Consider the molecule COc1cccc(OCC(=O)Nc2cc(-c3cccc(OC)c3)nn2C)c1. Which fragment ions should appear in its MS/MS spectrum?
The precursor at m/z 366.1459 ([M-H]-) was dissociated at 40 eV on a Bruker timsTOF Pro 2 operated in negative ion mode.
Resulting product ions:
123.045 (100%) C7H7O2-, 108.021 (62%), 308.140 (27%) C18H18N3O2-, 293.116 (24%), 292.109 (17%) C17H14N3O2-, 187.075 (8%), 203.083 (5%), 202.098 (5%) C11H12N3O-, 148.016 (5%), 188.059 (3%), 200.083 (3%) C11H10N3O-, 186.067 (2%) C10H8N3O-
Collision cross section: 196.4
